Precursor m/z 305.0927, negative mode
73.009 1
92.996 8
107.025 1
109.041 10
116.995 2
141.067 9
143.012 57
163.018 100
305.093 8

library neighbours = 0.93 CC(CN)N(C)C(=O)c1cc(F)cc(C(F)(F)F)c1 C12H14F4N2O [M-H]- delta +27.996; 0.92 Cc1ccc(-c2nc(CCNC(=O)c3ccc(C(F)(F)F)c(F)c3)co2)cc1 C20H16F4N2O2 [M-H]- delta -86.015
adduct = [M-H]-
candidate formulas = C13H14F4N2O2 (+2.7 ppm), C11H20ClN4O2P (-4.1 ppm), C10H15FN4O6 (+7.9 ppm); 52 CHNOPSFCl formulas within 10 ppm
formula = C13H14F4N2O2
fragments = 163.018 C7H3F4-; 143.012 C7H2F3-; 141.067 C6H9N2O2-; 109.041 C5H5N2O-
rdbe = 6
groups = amide, methoxy, secondary amine, benzene ring, pyrrolidine, trifluoromethyl, aryl fluoride
smiles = N(C(=O)c1cccc(C(F)(F)F)c1F)C1CNCC1OC
instrument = Bruker timsTOF Pro 2
collision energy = stepped 20/40/60 eV
ccs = 164.8
